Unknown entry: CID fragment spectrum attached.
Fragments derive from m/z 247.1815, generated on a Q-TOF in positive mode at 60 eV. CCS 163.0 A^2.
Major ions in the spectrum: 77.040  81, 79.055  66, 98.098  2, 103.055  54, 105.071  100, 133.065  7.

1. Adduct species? [M+H]+
2. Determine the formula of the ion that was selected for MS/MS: C15H23N2O+
3. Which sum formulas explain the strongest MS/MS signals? 133.065 C9H9O+; 105.071 C8H9+; 103.055 C8H7+; 79.055 C6H7+; 77.040 C6H5+
4. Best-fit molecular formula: C15H22N2O
5. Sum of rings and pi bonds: 6
6. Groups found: amide; secondary amine; benzene ring; piperidine
7. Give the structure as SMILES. Cc1ccc(C)c(C(=O)NC2CNCCC2C)c1
